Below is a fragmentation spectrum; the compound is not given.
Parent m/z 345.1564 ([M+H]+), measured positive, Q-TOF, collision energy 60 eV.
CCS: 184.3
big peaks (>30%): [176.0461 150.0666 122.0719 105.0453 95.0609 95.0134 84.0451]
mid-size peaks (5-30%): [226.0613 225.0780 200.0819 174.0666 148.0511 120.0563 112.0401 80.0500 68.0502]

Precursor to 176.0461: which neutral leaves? C9H15NO2
What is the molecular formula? C17H20N4O4
Functional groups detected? amide, imide, furan, pyrazole
Name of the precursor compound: 2-(2,6-dioxopiperidin-4-yl)-N-[3-(furan-2-yl)-1-(propan-2-yl)-1H-pyrazol-5-yl]acetamide
Compound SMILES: c1(-c2cc(NC(=O)CC3CC(=O)NC(=O)C3)n(C(C)C)n2)ccco1
